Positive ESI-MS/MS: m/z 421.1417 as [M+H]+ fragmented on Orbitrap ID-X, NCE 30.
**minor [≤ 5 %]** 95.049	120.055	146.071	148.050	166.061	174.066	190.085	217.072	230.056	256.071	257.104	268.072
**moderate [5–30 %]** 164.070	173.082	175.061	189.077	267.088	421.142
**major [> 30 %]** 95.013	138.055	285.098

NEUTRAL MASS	420.1346
FORMULA	C21H17FN6O3
FRAGMENTS	164.070 C9H10NO2+; 138.055 C7H8NO2+; 95.013 C5H3O2+
SMILES	O=C(c1ccco1)N1CCN(c2ncncc2-c2nc(-c3ccccc3F)no2)CC1
